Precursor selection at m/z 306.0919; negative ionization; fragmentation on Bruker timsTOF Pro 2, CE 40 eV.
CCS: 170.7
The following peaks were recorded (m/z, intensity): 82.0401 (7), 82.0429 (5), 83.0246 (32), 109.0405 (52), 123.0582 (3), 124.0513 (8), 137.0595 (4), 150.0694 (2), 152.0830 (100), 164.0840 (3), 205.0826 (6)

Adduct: [M-H]-
Formula: C14H17N3O3S
Please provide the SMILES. Cc1nc(C2CCN(Cc3cc(C(=O)O)sc3C)C2)no1
